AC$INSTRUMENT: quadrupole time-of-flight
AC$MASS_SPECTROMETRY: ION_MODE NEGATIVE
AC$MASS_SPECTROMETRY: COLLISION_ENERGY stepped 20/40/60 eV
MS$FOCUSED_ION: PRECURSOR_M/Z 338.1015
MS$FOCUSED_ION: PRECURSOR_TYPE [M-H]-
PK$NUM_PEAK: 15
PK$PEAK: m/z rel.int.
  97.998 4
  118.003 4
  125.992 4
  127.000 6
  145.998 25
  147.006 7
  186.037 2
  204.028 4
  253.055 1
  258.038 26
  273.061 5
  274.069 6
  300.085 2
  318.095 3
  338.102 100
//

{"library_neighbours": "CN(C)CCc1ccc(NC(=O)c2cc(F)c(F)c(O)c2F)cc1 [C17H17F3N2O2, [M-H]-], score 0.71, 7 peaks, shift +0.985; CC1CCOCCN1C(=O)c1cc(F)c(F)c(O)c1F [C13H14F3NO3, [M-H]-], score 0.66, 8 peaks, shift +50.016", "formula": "C17H16F3NO3", "fragments": "274.069 C15H10F2NO2-, 273.061 C15H9F2NO2-, 147.006 C6H2F3O-, 145.998 C6HF3O-, 127.000 C6HF2O-", "smiles": "CN(C(=O)c1cc(F)c(F)c(O)c1F)C(CCO)c1ccccc1", "name": "2,4,5-trifluoro-3-hydroxy-N-(3-hydroxy-1-phenylpropyl)-N-methylbenzamide"}
